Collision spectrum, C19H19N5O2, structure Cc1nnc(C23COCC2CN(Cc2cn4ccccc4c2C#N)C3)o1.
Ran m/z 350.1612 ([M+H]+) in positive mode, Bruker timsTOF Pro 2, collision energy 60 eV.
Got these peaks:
77.039, int 29 C6H5+
78.035, int 62
101.039, int 101 C8H5+
102.035, int 27
128.050, int 294 C9H6N+
129.047, int 74 C8H5N2+
153.045, int 33 C10H5N2+
155.061, int 999 C10H7N2+
